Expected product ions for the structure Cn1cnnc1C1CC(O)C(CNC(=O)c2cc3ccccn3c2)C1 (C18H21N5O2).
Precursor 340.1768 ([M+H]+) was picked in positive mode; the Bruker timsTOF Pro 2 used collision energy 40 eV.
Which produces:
89.0391: 2
116.0498: 20 <C8H6N+>
144.0449: 100 <C9H6NO+>
162.1031: 6 <C9H12N3+>
CCS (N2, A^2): 184.2
